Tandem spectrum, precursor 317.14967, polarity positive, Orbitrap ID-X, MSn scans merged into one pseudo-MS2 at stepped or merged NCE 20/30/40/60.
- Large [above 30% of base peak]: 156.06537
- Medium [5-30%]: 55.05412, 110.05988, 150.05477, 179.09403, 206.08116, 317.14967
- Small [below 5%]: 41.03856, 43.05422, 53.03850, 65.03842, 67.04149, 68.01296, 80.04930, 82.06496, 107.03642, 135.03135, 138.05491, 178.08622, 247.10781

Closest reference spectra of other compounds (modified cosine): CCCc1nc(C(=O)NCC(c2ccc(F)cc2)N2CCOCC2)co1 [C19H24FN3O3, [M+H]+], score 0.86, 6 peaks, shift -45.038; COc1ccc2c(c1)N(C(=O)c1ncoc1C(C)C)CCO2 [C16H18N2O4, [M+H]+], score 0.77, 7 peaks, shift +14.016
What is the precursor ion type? [M+H]+
Deduce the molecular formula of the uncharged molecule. C17H20N2O4
Annotated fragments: 206.08116 C11H12NO3+; 179.09403 C10H13NO2+; 150.05477 C8H8NO2+; 138.05491 C7H8NO2+; 110.05988 C6H8NO+; 80.04930 C5H6N+; 67.04149 C4H5N+
RDBE: 9
Report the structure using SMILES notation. CCCc1nc(C(=O)N2CC(C)Oc3ccc(OC)cc32)co1
